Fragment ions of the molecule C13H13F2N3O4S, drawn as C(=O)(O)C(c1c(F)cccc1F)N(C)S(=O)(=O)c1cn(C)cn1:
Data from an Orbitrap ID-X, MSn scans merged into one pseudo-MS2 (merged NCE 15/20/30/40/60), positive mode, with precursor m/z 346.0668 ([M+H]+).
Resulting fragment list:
[346.066, 434] "C13H14F2N3O4S+"; [300.061, 664] "C12H12F2N3O2S+"; [176.049, 438] "C5H10N3O2S+"; [163.017, 999]; [156.062, 295] "C8H8F2N+"; [143.030, 220] "C7H5F2O+"; [123.024, 56] "C7H4FO+"; [109.051, 54]; [101.017, 66] "C3H5N2S+"; [81.045, 276] "C4H5N2+"; [54.034, 81]; [42.034, 333] "C2H4N+"
